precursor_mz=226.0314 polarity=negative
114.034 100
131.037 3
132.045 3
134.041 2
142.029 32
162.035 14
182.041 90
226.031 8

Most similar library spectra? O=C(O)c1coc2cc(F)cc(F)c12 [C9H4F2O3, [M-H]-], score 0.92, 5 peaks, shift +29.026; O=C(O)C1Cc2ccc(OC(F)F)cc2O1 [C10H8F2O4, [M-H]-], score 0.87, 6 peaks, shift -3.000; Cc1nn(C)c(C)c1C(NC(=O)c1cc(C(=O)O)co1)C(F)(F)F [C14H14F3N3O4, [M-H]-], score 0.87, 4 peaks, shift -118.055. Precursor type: [M-H]-. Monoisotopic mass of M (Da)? 227.0394. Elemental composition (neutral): C10H7F2NO3. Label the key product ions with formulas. 182.041 C9H6F2NO-, 162.035 C9H5FNO-, 142.029 C9H4NO-, 131.037 C8H5NO-, 114.034 C8H4N-. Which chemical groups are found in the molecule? carboxylic acid; benzene ring; indole. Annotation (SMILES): O=C(O)c1cc2c(OC(F)F)cccc2[nH]1. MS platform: Orbitrap ID-X. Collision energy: merged NCE 20/30/60.
